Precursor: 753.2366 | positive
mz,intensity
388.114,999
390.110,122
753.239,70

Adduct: [2M+Na]+
Which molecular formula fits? C17H23N3O2S2
Instrument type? Bruker timsTOF Pro 2
Energy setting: 20 eV
Collision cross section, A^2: 254.2
